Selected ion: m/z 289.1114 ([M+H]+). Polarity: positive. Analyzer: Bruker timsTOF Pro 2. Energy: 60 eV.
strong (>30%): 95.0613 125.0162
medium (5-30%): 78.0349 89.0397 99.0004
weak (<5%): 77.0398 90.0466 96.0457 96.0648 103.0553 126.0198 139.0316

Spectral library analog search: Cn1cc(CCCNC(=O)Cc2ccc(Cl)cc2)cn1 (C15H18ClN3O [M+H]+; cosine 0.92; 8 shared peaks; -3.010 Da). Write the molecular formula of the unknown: C16H17ClN2O. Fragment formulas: 125.0162 C7H6Cl+, 95.0613 C5H7N2+, 89.0397 C7H5+, 78.0349 C5H4N+. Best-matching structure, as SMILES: CC(C)C(C(=O)Nc1ccncc1)c1ccc(Cl)cc1.
